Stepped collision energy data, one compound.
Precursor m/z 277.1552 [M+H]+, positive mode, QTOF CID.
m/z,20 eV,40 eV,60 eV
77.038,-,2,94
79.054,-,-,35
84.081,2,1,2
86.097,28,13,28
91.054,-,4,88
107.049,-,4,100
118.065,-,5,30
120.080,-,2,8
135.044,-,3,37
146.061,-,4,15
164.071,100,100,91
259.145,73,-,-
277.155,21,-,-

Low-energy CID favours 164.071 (C9H10NO2+), whereas high-energy CID favours 107.049 (C7H7O+).
- Formula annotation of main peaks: 259.145 C15H19N2O2+; 164.071 C9H10NO2+; 146.061 C9H8NO+; 118.065 C8H8N+; 107.049 C7H7O+; 91.054 C7H7+; 86.097 C5H12N+; 79.054 C6H7+
- MolecularFormula: C15H20N2O3
- Structure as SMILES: COc1cccc(C2(NC(=O)CCNC(C)=O)CC2)c1
